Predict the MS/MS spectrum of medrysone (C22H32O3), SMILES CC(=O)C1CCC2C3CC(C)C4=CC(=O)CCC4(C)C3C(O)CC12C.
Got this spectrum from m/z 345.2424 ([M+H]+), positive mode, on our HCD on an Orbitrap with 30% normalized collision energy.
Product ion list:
Intense (> 30 %) at m/z 97.0644 [C6H9O+]; 135.0801 [C9H11O+]; 137.0957 [C9H13O+]; 85.0644 [C5H9O+]; 43.0177 [C2H3O+].
Moderate (5–30 %) at m/z 327.2320 [C22H31O2+]; 309.2213 [C22H29O+]; 189.1272 [C13H17O+]; 285.2210 [C20H29O+]; 123.0801 [C8H11O+]; 177.1272 [C12H17O+].
